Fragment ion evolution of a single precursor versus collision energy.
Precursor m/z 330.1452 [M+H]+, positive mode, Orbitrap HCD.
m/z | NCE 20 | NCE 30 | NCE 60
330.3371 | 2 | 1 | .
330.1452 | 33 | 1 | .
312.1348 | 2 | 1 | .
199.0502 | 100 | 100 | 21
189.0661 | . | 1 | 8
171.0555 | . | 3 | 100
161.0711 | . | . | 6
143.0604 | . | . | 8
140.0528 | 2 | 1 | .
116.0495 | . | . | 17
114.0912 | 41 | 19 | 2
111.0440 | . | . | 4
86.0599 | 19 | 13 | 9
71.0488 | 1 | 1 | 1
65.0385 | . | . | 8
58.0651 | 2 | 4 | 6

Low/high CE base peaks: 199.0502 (C11H7N2O2+) / 171.0555 (C10H7N2O+).
1. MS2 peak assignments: 199.0502 C11H7N2O2+, 171.0555 C10H7N2O+, 116.0495 C8H6N+, 114.0912 C6H12NO+, 86.0599 C4H8NO+
2. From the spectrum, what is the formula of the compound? C17H19N3O4
3. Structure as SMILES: O=C(c1cccc(Oc2cnccn2)c1)N1CCOCC1CCO
